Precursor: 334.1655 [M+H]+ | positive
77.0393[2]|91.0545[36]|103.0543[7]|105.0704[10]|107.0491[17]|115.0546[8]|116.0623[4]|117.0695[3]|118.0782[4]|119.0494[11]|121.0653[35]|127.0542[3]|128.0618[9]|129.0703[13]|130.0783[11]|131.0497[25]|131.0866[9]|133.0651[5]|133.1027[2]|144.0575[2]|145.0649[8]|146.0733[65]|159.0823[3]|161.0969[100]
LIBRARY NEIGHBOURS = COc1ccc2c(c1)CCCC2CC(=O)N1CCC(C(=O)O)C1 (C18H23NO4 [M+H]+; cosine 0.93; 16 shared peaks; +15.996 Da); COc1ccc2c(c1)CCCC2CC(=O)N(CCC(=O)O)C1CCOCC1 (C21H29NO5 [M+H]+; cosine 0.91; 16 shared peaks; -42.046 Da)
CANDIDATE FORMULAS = C9H25F2N7S2 (+0.4 ppm), C13H26F3NO3S (-1.0 ppm), C18H23NO5 (+1.8 ppm), C12H25F2NO7 (-5.1 ppm), C13H21F2N5O3 (-9.1 ppm); 37 CHNOPSFCl formulas within 10 ppm
FORMULA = C18H23NO5
SMILES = COc1ccc2c(c1)CCCC2CC(=O)N1CCOC(C(=O)O)C1
INSTRUMENT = Bruker timsTOF Pro 2
COLLISION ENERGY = 60 eV
CCS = 177.4
